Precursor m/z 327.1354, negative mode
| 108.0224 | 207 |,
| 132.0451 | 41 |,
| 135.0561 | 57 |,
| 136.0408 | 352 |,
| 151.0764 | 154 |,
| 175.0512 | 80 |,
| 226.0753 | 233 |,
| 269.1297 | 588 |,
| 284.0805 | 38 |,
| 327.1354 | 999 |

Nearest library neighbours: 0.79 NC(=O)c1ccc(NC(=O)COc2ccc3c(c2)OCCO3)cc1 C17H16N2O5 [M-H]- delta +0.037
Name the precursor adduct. [M-H]-
Formula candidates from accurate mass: C18H20N2O4 (+1.1 ppm), C11H17F5N6 (-2.5 ppm), C17H23F2O2P (+7.0 ppm), C13H26FO6P (-7.4 ppm), C14H16N8O2 (+9.3 ppm); 52 CHNOPSFCl formulas within 10 ppm
Formula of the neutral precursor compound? C18H20N2O4
The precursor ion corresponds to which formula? C18H19N2O4-
Write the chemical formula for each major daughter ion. 284.0805 C15H12N2O4-; 269.1297 C16H17N2O2-; 175.0512 C9H7N2O2-; 151.0764 C9H11O2-; 136.0408 C7H6NO2-; 135.0561 C7H7N2O-; 132.0451 C8H6NO-; 108.0224 C6H4O2-
Which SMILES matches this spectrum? c1(NC(=O)COc2ccc(OCCC)cc2)ccc(C(N)=O)cc1
Instrument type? Bruker timsTOF Pro 2
Collision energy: 20 eV
CCS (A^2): 191.1
